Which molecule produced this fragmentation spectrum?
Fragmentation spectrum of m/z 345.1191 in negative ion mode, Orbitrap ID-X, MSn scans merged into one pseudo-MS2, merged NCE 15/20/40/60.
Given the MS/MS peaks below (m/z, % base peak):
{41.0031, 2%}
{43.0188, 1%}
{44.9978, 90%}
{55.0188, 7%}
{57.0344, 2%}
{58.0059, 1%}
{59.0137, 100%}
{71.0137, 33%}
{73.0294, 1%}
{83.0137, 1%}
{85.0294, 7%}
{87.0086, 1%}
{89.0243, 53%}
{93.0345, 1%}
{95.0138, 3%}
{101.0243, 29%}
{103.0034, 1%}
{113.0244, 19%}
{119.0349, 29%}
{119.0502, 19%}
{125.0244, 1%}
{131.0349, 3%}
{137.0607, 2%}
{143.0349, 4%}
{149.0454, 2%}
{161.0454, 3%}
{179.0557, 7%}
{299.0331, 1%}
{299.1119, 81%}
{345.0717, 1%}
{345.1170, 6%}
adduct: [M+HCOO]-
formula: C14H20O7
smiles: c1(O)ccc(CCOC2OC(CO)C(O)C(O)C2O)cc1
name: Salidroside
reported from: Rhodiola rosea, Rhodiola sachalinensis and 51 more
